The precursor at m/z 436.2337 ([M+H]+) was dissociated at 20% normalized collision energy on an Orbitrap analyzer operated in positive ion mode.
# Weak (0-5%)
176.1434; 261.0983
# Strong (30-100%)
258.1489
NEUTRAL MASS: 435.2270
FORMULA: C24H29N5O3
GROUPS: amide, benzene ring, pyridine, piperidine, imidazole
SMILES: Cn1c(=O)n(C)c2nc(NC(=O)CCC(=O)N3CCC(C)(c4ccccc4)CC3)ccc21
